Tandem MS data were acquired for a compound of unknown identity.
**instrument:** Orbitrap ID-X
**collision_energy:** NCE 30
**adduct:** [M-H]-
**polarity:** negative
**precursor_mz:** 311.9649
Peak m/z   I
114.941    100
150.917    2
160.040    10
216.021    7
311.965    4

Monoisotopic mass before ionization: 312.9731
Assign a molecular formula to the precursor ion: C13H8Cl2NO2S-
Which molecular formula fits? C13H9Cl2NO2S
Annotated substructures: amide, ketone, benzene ring, thiophene, aryl chloride
Which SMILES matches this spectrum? CC(=O)c1ccc(NC(=O)c2cc(Cl)sc2Cl)cc1
Q: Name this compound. N-(4-acetylphenyl)-2,5-dichlorothiophene-3-carboxamide
